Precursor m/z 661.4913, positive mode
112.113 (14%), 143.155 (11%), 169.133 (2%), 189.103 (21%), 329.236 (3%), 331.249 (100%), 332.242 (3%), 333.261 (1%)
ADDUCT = [2M+H]+
FORMULA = C19H30N4O
FRAGMENTS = 331.249 C19H31N4O+; 189.103 C11H13N2O+; 143.155 C8H19N2+; 112.113 C7H14N+
SMILES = CNCCC1CCN(C(=O)NCC2Cc3ccccc3CN2)CC1
NAME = 4-[2-(methylamino)ethyl]-N-[(1,2,3,4-tetrahydroisoquinolin-3-yl)methyl]piperidine-1-carboxamide
INSTRUMENT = Bruker timsTOF Pro 2
COLLISION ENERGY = stepped 20/40/60 eV
CCS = 268.9
